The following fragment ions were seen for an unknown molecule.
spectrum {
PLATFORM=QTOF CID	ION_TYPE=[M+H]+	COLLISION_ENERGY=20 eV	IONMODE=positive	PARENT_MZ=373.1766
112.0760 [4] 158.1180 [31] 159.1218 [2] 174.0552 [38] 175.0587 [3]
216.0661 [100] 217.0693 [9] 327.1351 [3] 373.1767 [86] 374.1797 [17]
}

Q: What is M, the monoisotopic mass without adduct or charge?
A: 372.1685
Q: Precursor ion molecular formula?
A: C20H25N2O5+
Q: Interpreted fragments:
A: 216.0661 C12H10NO3+, 174.0552 C10H8NO2+, 158.1180 C8H16NO2+
Q: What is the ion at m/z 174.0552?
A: C10H8NO2+
Q: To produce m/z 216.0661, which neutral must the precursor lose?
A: C8H15NO2
Q: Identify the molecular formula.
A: C20H24N2O5
Q: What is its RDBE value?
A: 10
Q: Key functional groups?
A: ester, amide, imide, benzene ring, piperidine
Q: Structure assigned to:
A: ethyl 1-[3-(5-methyl-1,3-dioxo-2,3-dihydro-1H-isoindol-2-yl)propanoyl]piperidine-3-carboxylate
Q: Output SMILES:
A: c12ccc(C)cc1C(=O)N(CCC(=O)N1CCCC(C(=O)OCC)C1)C2=O
